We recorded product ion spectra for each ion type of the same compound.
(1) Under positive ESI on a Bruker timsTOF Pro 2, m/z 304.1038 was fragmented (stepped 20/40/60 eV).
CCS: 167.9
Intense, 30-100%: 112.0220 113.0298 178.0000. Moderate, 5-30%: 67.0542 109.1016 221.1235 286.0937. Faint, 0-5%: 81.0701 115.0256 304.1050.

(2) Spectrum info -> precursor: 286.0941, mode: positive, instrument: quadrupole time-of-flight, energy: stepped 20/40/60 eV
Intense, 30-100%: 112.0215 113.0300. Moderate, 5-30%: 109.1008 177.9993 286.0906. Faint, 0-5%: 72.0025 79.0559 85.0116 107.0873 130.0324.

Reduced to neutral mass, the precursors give 303.0965 from 304.1038 as [M+H]+, 303.0974 from 286.0941 as [M+H-H2O]+.
- Formula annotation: C13H21NO3S2
- Label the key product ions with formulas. from the [M+H]+ precursor, 286.0937 C13H20NO2S2+; 178.0000 C5H8NO2S2+; 113.0298 C5H7NS+; 112.0220 C5H6NS+; 109.1016 C8H13+
- Assigned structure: Cc1cnc(CS(=O)(=O)CC2(O)CCC(C)CC2)s1
